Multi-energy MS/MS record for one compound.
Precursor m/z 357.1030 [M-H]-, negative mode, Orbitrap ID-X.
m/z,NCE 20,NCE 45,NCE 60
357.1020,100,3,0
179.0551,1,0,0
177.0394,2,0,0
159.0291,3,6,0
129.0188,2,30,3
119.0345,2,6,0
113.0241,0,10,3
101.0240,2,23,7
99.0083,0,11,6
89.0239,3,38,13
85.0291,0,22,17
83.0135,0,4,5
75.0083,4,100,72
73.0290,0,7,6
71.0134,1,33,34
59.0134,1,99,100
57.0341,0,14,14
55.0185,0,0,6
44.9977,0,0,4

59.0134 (C2H3O2-) becomes the base peak at high energy, while 357.1020 (C12H21O12-) holds that role at low energy.
Fragments: 129.0188 C5H5O4-, 113.0241 C5H5O3-, 101.0240 C4H5O3-, 99.0083 C4H3O3-, 89.0239 C3H5O3-, 85.0291 C4H5O2-, 75.0083 C2H3O3-, 71.0134 C3H3O2-
Formula: C12H22O12
Class: Fatty Acyls / Fatty acyl glycosides
Name: Lactobionic acid
Smiles: O=C(O)C(O)C(O)C(OC1OC(CO)C(O)C(O)C1O)C(O)CO
